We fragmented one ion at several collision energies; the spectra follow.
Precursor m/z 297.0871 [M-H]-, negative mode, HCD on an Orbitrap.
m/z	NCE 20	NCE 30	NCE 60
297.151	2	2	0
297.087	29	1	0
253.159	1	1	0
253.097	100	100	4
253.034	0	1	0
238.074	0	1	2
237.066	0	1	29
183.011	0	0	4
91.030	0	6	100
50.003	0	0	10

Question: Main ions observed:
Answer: 253.097 C15H13N2O2-, 237.066 C14H9N2O2-
Question: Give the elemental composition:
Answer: C16H14N2O4
Question: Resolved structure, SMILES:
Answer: c1(C(=O)O)cc2c(=O)c3cc(C(C)C)ccc3oc2nc1N
Question: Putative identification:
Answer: amlexanox
